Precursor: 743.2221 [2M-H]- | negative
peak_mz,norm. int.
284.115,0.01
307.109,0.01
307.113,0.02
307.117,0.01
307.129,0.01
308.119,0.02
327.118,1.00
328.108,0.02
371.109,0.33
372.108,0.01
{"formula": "C16H21FN2O5S", "smiles": "Cc1cc(C(=O)O)c(F)c(S(=O)(=O)N2CCCC(CC(N)=O)CC2)c1", "instrument": "Bruker timsTOF Pro 2", "collision_energy": "40 eV", "ccs": "250.5"}
